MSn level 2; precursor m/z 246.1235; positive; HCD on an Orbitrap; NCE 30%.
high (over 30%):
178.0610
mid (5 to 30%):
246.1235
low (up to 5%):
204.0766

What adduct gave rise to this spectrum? [M+H]+. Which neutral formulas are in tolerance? C13H15N3O2 (-0.8 ppm), C5H17ClFN7O (-2.0 ppm), C8H15F4N3O (+4.5 ppm); 6 CHNOPSFCl formulas within 5 ppm. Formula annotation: C13H15N3O2. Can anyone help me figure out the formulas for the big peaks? 204.0766 C10H10N3O2+, 178.0610 C8H8N3O2+. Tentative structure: Cc1cc(C(=O)O)c2cnn(C3CCCC3)c2n1.
